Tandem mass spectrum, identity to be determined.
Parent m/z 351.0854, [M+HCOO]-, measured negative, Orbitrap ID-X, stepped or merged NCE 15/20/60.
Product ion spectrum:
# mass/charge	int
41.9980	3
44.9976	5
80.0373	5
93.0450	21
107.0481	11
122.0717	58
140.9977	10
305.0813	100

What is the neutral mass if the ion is [M+HCOO]-? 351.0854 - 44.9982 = 306.0872 Da.
Accurate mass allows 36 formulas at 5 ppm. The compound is C14H15ClN4O2 (-3.8 ppm, 9 rings plus double bonds).
Fragment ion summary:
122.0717 C6H8N3-, loss of C9H8ClNO4
107.0481 C5H5N3-, loss of C10H11ClNO4
93.0450 C5H5N2-, loss of C10H11ClN2O4
80.0373 C4H4N2-, loss of C11H12ClN2O4
41.9980 CNO-, loss of C14H16ClN3O3; cyanate
Candidate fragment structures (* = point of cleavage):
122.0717 *N1CCc2nc[nH]c2C1
Top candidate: N-(5-CHLORO-2-METHOXYPHENYL)-1H,4H,5H,6H,7H-IMIDAZO[4,5-C]PYRIDINE-5-CARBOXAMIDE, C14H15ClN4O2, SMILES C(=O)(Nc1cc(Cl)ccc1OC)N1CCc2nc[nH]c2C1
